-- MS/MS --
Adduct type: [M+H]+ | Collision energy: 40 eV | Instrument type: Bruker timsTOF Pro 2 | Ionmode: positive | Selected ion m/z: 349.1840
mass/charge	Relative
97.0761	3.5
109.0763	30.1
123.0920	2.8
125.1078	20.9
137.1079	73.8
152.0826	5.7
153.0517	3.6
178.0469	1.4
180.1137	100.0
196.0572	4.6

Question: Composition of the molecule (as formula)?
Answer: C18H22F2N4O
Question: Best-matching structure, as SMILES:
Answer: CCn1nc(C)c(CNC(=O)N2CCc3c(F)cc(F)cc3C2)c1C
